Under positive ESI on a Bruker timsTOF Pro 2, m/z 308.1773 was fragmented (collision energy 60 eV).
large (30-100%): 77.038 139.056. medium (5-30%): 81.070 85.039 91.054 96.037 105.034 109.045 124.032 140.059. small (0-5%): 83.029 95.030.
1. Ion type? [M+H]+
2. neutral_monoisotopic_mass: 307.1696
3. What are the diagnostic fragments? 109.045 = fluorobenzyl, 91.054 = benzyl/tropylium, 77.038 = phenyl
4. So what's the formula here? C16H22FN3O2
5. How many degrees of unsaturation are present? 7
6. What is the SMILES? COc1ccc(CNC(=O)N2CC(N)C3(CCC3)C2)cc1F
